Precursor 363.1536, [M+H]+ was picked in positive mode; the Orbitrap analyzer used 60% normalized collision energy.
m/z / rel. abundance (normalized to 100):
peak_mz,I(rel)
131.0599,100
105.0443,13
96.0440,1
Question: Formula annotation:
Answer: C17H17F3N6
Question: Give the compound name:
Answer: 4-[4-({imidazo[1,2-a]pyridin-2-yl}methyl)piperazin-1-yl]-6-(trifluoromethyl)pyrimidine
Question: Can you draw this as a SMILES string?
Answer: FC(F)(F)c1cc(N2CCN(Cc3cn4ccccc4n3)CC2)ncn1
